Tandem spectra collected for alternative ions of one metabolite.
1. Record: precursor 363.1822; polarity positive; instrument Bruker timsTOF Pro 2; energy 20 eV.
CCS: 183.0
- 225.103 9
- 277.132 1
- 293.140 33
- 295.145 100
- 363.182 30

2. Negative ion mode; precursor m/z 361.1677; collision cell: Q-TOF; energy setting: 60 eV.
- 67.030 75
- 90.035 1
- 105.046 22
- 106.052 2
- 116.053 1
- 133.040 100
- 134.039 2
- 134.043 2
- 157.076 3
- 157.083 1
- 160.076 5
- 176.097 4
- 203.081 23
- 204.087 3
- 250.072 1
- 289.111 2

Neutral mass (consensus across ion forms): 362.1749 from 363.1822 as [M+H]+; 362.1750 from 361.1677 as [M-H]-
1. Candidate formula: C21H22N4O2
2. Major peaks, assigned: from the [M-H]- precursor, 203.081 C11H11N2O2-; 160.076 C10H10NO-; 133.040 C7H5N2O-; 105.046 C6H5N2-; 67.030 C3H3N2-
3. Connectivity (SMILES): CC(C)C(=O)Nc1ccc(NC(=O)c2ccc(Cn3cccn3)cc2)cc1
